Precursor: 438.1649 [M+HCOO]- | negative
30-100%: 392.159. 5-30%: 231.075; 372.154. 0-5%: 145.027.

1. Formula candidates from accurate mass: C20H22F3N3O2 (+0.7 ppm), C13H29ClFN3O7 (-2.8 ppm), C11H24N9O5P (+7.4 ppm), C16H29Cl2N5O2 (-8.0 ppm); 98 CHNOPSFCl formulas within 10 ppm
2. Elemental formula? C20H22F3N3O2
3. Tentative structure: CCNC(=O)c1ccc(CNC(=O)NC(C)c2ccc(C(F)(F)F)cc2)cc1
4. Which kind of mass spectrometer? Bruker timsTOF Pro 2
5. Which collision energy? 20/40/60 eV combined
6. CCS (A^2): 206.4
